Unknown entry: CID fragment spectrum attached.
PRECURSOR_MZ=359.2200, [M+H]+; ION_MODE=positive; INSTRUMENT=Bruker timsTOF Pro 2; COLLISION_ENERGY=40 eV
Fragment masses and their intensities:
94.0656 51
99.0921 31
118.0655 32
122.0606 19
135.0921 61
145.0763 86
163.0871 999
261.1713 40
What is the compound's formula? C18H26N6O2
Best-matching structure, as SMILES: C(C)(C)c1nc(C)ncc1C(=O)N1CCN(Cc2noc(CC)n2)CC1
